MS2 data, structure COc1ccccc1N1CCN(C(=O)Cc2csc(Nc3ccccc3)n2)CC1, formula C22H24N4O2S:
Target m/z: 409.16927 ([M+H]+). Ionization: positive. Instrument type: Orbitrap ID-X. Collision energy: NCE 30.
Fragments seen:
(177.04801, 4)(C9H9N2S+) (189.04793, 15)(C10H9N2S+) (193.13335, 75)(C11H17N2O+) (217.04292, 100)(C11H9N2OS+) (219.11285, 7)(C12H15N2O2+) (260.08509, 8)(C13H14N3OS+) (286.10094, 8)(C15H16N3OS+) (409.16876, 20)(C22H25N4O2S+)
